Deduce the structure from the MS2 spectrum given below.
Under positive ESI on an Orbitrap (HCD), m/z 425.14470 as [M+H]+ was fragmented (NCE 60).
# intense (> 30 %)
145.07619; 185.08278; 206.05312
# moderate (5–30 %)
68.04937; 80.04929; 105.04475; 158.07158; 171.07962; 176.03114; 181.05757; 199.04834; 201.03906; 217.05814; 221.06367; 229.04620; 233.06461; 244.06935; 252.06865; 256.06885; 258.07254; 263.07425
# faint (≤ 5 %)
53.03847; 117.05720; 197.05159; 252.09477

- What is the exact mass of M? 424.1372
- Ion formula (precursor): C20H16F3N8+
- Label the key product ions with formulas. 199.04834 C9H6F3N2+, 181.05757 C9H7F2N2+, 105.04475 C6H5N2+
- Anyone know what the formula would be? C20H15F3N8
- Assigned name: Bozitinib
- Identify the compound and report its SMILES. Cn1cc2cc(C(F)(F)c3nnc4ccc(-c5cnn(C6CC6)c5)nn34)c(F)cc2n1
